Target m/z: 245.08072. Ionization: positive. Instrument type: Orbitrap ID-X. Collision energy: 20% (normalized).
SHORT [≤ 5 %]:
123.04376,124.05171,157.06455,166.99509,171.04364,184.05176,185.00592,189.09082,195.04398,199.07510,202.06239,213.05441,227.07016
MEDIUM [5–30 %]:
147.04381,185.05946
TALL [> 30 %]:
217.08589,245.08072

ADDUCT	[M+H]+
CANDIDATE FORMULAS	C14H12O4 (-0.5 ppm), C9H13ClN4O2 (+3.0 ppm), C7H18ClN2O3P (-3.7 ppm), C8H18Cl2N2O2 (-4.5 ppm); 11 CHNOPSFCl formulas within 5 ppm
FORMULA	C14H12O4
RDBE	9
CLASS	Kavalactones
NP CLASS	Shikimates and Phenylpropanoids; Styrylpyrones
SMILES	COc1cc(C=Cc2ccc(O)cc2)oc(=O)c1
NAME	6-[2-(4-Hydroxyphenyl)ethenyl]-4-methoxypyran-2-one
MAIN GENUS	Alpinia
